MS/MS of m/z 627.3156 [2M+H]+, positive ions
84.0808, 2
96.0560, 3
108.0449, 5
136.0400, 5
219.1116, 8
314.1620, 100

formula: C16H19N5O2
fragments: 314.1620 C16H20N5O2+; 219.1116 C12H15N2O2+; 108.0449 C6H6NO+
smiles: O=C(c1cc(C2CC2)no1)N1CCC(Nc2cccnn2)CC1
instrument: Bruker timsTOF Pro 2
collision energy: stepped 20/40/60 eV
ccs: 241.1
